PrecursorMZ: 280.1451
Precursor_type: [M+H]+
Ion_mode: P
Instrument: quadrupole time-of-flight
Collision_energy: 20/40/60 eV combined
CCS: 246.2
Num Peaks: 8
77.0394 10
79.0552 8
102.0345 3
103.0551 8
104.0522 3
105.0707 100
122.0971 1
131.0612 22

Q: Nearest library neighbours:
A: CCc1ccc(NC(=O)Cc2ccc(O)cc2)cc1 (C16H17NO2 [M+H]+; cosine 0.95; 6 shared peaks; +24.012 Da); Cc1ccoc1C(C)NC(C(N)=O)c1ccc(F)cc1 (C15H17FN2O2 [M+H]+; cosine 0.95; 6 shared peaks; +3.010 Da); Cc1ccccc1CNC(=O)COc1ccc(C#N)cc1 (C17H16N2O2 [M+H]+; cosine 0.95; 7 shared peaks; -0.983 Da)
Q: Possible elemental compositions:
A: C17H17N3O (+2.4 ppm), C15H22NO2P (-3.6 ppm), C7H18FN9S (-4.2 ppm), C9H21N5O3S (+4.7 ppm), C12H17F4N3 (+7.0 ppm); 15 CHNOPSFCl formulas within 10 ppm
Q: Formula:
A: C17H17N3O
Q: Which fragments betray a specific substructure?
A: 77.0394 = phenyl
Q: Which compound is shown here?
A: 2-[(4-cyanophenyl)amino]-N-[(3-methylphenyl)methyl]acetamide
Q: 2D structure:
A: Cc1cccc(CNC(=O)CNc2ccc(C#N)cc2)c1
